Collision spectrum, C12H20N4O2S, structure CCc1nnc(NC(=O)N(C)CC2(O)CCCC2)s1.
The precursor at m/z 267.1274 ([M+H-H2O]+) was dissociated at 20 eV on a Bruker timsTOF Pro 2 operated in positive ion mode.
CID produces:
79.054(2) (C6H7+)
81.070(8) (C6H9+)
112.113(100) (C7H14N+)
130.044(10) (C4H8N3S+)
138.092(5) (C8H12NO+)
156.023(89) (C5H6N3OS+)
158.017(3)
187.066(8) (C6H11N4OS+)
210.104(3)
267.128(83) (C12H19N4OS+)
